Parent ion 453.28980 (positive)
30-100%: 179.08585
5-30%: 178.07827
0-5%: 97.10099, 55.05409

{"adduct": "[M+H]+", "neutral_mass": "452.2828", "formula": "C31H36N2O", "groups": "urea, benzene ring", "smiles": "c1(C)cc(C)cc(C)c1NC(=O)N(Cc1ccc2c(c1)Cc1ccccc1-2)C1CCCCCC1", "instrument": "Orbitrap ID-X", "collision_energy": "NCE 60"}
